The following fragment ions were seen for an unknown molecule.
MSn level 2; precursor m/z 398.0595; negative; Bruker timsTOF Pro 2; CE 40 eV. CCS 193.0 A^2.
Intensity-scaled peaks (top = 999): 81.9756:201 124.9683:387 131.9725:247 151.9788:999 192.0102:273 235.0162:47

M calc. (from [M-H]-): 398.0595 + 1.0073 = 399.0668 Da
203 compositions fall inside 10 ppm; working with C17H13F4N3O2S (+0.8 ppm; RDBE 11).
Fragment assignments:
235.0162 C8H6F3N2OS-, loss of C9H6FNO
192.0102 C7H5F3NS-, loss of C10H7FN2O2
151.9788 C4HF3NS-, loss of C13H11FN2O2
131.9725 C4F2NS-, loss of C13H12F2N2O2
81.9756 C3NS-, loss of C14H12F4N2O2
Cleavage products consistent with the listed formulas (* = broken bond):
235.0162 *C(=O)NC(CC)c1nc(C(F)(F)F)cs1
192.0102 *C(CC)c1nc(C(F)(F)F)cs1
151.9788 *c1nc(C(F)(F)F)cs1
81.9756 *c1csc(*)n1
Answer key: 3-(3-fluorophenyl)-N-{1-[4-(trifluoromethyl)-1,3-thiazol-2-yl]propyl}-1,2-oxazole-5-carboxamide (C17H13F4N3O2S); SMILES Fc1cccc(-c2cc(C(=O)NC(CC)c3nc(C(F)(F)F)cs3)on2)c1
Stereochemistry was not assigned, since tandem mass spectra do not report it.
